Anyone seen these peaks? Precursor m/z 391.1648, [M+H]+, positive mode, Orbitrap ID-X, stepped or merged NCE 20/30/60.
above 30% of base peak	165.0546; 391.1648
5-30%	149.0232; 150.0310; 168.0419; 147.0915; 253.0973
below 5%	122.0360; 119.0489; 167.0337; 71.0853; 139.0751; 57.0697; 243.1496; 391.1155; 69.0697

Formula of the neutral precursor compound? C23H22N2O4
Proposed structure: COc1cccc(OC)c1C(=O)Nc1cccc(NC(=O)c2ccccc2C)c1
